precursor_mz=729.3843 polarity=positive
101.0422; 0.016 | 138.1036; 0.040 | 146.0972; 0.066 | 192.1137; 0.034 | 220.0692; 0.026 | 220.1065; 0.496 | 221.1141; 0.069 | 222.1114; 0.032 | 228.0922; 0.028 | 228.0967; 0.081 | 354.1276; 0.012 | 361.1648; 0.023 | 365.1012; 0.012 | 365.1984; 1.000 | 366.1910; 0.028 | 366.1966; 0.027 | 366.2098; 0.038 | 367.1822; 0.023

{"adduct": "[2M+H]+", "formula": "C21H24N4O2", "smiles": "Cc1c(C2CC2)n[nH]c1NC(=O)C1CC(=O)N(c2ccc3c(c2)CCC3)C1", "instrument": "Bruker timsTOF Pro 2", "collision_energy": "40 eV", "ccs": "276.6"}
